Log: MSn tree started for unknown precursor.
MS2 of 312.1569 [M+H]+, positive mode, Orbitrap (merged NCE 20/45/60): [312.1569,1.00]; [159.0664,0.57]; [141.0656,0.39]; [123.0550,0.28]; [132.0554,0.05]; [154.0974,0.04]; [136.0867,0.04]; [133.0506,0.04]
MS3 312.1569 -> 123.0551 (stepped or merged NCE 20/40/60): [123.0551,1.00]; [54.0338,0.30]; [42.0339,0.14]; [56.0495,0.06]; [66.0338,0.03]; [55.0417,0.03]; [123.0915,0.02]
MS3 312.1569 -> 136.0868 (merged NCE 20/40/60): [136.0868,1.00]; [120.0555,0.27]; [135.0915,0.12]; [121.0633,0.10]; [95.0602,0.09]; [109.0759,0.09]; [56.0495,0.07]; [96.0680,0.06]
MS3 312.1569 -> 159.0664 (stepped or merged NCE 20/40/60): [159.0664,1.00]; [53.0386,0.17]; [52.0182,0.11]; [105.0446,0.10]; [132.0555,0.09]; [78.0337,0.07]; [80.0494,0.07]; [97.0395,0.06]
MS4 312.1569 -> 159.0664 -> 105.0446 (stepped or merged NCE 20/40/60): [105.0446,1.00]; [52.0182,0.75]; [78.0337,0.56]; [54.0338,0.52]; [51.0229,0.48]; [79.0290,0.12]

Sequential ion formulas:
C15H18N7O+ -(C9H11N5)-> C6H7N2O+
C15H18N7O+ -(C8H8N4O)-> C7H10N3+
C15H18N7O+ -(C7H11N3O)-> C8H7N4+ -(C2H2N2)-> C6H5N2+
1. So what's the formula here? C15H17N7O
2. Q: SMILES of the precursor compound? Cc1cc(C(=O)N(C)C2CN(c3nccnc3C#N)C2)nn1C
